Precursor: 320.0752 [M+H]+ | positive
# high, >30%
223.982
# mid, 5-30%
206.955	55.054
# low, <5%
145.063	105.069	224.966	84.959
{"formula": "C15H18BrN3", "fragments": "223.982 C8H7BrN3+, 206.955 C8H4BrN2+, 145.063 C8H7N3+, 55.054 C4H7+", "smiles": "Brc1ccc2ncnc(NC3CCCCCC3)c2c1", "instrument": "Orbitrap ID-X", "collision_energy": "NCE 60%"}
